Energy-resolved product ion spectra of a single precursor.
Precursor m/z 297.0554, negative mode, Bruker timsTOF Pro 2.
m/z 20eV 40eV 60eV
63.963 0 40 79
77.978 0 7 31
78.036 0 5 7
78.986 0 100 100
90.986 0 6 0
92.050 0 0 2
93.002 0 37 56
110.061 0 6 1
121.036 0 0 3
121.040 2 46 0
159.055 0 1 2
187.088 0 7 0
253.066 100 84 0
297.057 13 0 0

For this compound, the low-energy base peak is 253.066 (C11H13N2O3S-) and the high-energy base peak is 78.986 (CH3O2S-).
ADDUCT	[M-H]-
FRAGMENTS	253.066 C11H13N2O3S-, 121.040 C6H5N2O-, 93.002 C2H5O2S-, 78.986 CH3O2S-, 77.978 CH2O2S-, 63.963 O2S-
FORMULA	C12H14N2O5S
SMILES	O=C(NC1CCCS(=O)(=O)C1)c1ccc(C(=O)O)nc1
